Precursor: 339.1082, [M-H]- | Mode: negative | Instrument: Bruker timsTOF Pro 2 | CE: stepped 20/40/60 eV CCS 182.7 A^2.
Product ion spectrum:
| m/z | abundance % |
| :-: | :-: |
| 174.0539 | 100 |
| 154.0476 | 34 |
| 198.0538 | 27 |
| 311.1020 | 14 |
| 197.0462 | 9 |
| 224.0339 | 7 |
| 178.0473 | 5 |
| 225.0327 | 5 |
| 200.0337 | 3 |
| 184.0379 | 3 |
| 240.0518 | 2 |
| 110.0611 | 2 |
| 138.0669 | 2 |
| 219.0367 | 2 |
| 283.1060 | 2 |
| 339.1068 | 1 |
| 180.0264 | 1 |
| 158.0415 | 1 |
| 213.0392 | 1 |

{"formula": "C15H15F3N4O2", "smiles": "Cc1ccc(C(F)(F)F)cc1NC(=O)c1cn(C2CCOC2)nn1", "name": "N-[2-methyl-5-(trifluoromethyl)phenyl]-1-(oxolan-3-yl)-1H-1,2,3-triazole-4-carboxamide"}
